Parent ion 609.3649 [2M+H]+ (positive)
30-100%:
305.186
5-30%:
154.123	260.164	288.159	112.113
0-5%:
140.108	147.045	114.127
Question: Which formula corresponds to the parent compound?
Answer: C17H24N2O3
Question: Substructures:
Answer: amide; benzene ring
Question: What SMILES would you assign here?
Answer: c1cc(CC(N)=O)ccc1OCC(=O)N1CCCC(C)CC1
Question: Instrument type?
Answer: Bruker timsTOF Pro 2
Question: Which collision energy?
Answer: stepped 20/40/60 eV
Question: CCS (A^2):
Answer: 251.2
